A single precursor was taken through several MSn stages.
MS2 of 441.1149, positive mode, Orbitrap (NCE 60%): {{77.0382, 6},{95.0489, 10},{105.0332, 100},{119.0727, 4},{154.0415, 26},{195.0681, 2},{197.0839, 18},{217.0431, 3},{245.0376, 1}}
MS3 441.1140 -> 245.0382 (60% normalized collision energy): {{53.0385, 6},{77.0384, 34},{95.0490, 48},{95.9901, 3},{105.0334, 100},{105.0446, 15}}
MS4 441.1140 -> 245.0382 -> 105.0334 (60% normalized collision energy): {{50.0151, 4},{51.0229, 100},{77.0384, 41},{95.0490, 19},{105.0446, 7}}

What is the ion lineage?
C22H22ClN4O2S+ -(C10H13ClN2)-> C12H9N2O2S+ -(C5H4N2OS)-> C7H5O+
What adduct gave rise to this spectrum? [M+H]+
Assigned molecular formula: C22H21ClN4O2S
Structure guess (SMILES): O=C(Nc1nc(CC(=O)N2CCN(c3ccccc3Cl)CC2)cs1)c1ccccc1
